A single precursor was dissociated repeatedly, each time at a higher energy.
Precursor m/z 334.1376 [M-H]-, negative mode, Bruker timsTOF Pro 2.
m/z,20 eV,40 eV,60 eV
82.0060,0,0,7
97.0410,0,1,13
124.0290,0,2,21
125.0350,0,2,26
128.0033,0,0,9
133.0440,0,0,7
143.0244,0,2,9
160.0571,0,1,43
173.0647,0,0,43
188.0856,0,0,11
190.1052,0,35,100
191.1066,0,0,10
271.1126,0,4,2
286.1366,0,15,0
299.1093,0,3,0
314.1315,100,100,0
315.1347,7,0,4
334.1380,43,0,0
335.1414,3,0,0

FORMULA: C17H19F2N3O2
NAME: N-{[1-(2,6-difluorophenyl)cyclopentyl]methyl}-5-hydroxy-1-methyl-1H-pyrazole-3-carboxamide
SMILES: Cn1nc(C(=O)NCC2(c3c(F)cccc3F)CCCC2)cc1O
